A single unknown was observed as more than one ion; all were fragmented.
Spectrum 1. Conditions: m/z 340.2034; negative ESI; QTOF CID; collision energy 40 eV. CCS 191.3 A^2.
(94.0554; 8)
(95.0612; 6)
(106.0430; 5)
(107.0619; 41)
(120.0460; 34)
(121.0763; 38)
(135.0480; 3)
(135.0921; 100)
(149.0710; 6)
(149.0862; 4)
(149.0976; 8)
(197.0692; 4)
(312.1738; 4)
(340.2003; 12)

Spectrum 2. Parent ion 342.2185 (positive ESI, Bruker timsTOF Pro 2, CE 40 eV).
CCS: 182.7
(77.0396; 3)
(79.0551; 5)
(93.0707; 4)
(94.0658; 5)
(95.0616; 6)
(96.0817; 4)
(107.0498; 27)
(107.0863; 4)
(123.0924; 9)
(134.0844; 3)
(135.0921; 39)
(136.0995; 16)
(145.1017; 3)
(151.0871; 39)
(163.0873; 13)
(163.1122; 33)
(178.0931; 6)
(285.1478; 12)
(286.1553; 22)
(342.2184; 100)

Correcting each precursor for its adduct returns 341.2107 from 340.2034 as [M-H]-; 341.2112 from 342.2185 as [M+H]+.
Which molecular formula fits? C20H27N3O2
Which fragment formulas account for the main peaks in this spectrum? from the [M+H]+ precursor, 286.1553 C16H20N3O2+, 163.1122 C11H15O+, 151.0871 C8H11N2O+, 135.0921 C8H11N2+, 107.0498 C7H7O+
Output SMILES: Cc1ncc2n1CC(C(=O)NCc1cccc(OCC(C)C)c1)CC2
